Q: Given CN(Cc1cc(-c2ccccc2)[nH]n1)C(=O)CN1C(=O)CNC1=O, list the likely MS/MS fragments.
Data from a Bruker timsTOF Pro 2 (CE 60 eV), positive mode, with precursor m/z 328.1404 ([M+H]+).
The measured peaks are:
77.036,38
91.040,28
101.039,36
102.049,26
103.056,24
113.035,54
126.049,31
127.054,513
128.062,999
129.070,162
155.061,26
157.074,70
157.077,200
157.082,26
175.067,28
CCS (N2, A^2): 179.2
